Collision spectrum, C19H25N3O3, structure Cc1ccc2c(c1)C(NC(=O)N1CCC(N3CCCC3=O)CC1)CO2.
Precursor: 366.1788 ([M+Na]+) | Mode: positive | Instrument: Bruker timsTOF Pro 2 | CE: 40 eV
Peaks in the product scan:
105.0335; 608 "C7H5O+"
133.0281; 111
133.0760; 414 "C8H9N2+"
161.0710; 597 "C9H9N2O+"
162.0787; 193 "C9H10N2O+"
191.1148; 1000 "C9H16N2NaO+"
199.0068; 807
366.1780; 463 "C19H25N3NaO3+"
Ion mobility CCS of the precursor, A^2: 176.9
